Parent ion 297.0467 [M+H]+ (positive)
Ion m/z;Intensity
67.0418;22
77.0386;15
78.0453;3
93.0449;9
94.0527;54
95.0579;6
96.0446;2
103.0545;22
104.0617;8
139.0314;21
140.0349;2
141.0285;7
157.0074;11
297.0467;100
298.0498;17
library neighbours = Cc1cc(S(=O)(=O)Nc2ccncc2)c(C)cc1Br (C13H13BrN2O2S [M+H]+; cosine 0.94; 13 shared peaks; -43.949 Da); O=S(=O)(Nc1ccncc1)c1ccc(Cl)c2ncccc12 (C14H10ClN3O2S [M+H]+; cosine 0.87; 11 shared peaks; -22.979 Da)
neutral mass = 296.0386
formula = C13H13ClN2O2S
smiles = Cc1cc(S(=O)(=O)Nc2ccncc2)c(C)cc1Cl
instrument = Bruker timsTOF Pro 2
collision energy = stepped 20/40/60 eV
ccs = 169.0
